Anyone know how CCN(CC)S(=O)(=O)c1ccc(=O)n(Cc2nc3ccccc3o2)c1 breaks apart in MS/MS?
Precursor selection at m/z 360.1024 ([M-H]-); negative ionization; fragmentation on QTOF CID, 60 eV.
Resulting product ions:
strong (>30%): 118.0292 [C7H4NO-] 95.0133 93.0216 [C5H3NO-] 64.9702 [HO2S-] 63.9620 [O2S-]
medium (5-30%): 216.0729 148.0268 143.9883 119.0423 [C4H9NOS-] 119.0280 119.0242 118.0341 [C4H8NOS-] 93.0247 [C2H7NOS-] 92.0145 [C5H2NO-] 90.0349 [C6H4N-] 68.9966
